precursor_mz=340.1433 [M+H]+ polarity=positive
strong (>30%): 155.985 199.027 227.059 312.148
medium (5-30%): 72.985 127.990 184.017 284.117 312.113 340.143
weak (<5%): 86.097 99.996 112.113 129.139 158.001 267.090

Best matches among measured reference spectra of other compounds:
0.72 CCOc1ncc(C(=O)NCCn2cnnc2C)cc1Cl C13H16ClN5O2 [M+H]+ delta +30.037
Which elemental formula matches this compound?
C16H22ClN3O3
Assign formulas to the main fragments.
312.148 C15H23ClN3O2+; 227.059 C10H12ClN2O2+; 199.027 C8H8ClN2O2+; 155.985 C6H3ClNO2+; 127.990 C5H3ClNO+
Do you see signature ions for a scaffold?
86.097 = leucine/isoleucine immonium
Identify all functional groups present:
amide, lactam, pyridine, piperazine, aryl chloride
Output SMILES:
CCOc1ncc(C(=O)N2CCNC(=O)C2CC(C)C)cc1Cl
Instrument:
Bruker timsTOF Pro 2
Energy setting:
stepped 20/40/60 eV
Collision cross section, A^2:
183.2
